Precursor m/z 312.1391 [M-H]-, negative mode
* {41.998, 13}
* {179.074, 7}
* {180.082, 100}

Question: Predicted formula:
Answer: C22H19NO
Question: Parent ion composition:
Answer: C22H18NO-
Question: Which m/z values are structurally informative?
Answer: 41.998 = cyanate
Question: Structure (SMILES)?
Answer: O=C(CCc1ccccc1)Nc1ccc2c(c1)Cc1ccccc1-2
Question: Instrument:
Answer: Orbitrap ID-X
Question: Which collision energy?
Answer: NCE 60%
